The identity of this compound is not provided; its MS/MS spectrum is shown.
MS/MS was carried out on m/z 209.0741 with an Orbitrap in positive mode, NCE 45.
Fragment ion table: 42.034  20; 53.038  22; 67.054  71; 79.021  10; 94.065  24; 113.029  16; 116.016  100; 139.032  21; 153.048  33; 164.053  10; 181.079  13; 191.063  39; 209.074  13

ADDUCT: [M+H-H2O]+
FRAGMENTS: 191.063 C10H11N2S+, 153.048 C7H9N2S+, 67.054 C5H7+
NEUTRAL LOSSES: H2O (water) to 191.063
FORMULA: C10H14N2O2S
SMILES: Cc1csc(N2CCCC(C(=O)O)C2)n1
